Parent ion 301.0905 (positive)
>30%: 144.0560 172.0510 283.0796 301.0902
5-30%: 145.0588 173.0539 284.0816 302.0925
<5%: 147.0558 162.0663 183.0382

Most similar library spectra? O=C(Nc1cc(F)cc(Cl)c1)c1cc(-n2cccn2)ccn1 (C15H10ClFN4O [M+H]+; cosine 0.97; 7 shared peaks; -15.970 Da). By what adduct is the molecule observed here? [M+H]+. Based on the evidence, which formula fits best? C15H10F2N4O. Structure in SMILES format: O=C(Nc1ccc(F)cc1F)c1cc(-n2cccn2)ccn1. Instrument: Bruker timsTOF Pro 2. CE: 20 eV. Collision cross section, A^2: 165.9.
